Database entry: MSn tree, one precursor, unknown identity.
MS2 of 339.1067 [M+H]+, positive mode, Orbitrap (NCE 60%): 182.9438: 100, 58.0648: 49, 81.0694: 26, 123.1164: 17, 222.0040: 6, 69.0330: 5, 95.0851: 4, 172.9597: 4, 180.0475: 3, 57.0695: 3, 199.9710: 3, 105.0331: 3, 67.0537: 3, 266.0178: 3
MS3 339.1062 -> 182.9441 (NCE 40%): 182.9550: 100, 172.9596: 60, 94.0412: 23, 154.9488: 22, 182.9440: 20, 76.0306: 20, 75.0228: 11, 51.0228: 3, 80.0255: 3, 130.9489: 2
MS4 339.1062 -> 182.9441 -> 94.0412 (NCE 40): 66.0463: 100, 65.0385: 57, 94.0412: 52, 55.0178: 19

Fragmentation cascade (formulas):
C16H24BrN2O+ -(C9H20N2)-> C7H4BrO+
Deduce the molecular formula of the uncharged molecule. C16H23BrN2O. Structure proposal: CC1(C)CC(NC(=O)c2cccc(Br)c2)CC(C)(C)N1.
